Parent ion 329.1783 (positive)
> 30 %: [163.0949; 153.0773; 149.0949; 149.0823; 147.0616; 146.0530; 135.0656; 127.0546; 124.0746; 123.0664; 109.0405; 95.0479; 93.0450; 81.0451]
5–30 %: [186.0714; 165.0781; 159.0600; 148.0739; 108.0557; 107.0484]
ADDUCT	[M+H]+
NEUTRAL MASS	328.1699
FORMULA	C18H21FN4O
FRAGMENTS	153.0773 C6H9N4O+, 147.0616 C10H8F+, 146.0530 C10H7F+, 127.0546 C10H7+, 81.0451 C4H5N2+
SMILES	OC1CC(c2cccc(F)c2)N(c2cc(NCC3CC3)ncn2)C1
INSTRUMENT	Bruker timsTOF Pro 2
COLLISION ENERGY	60 eV
CCS	179.2
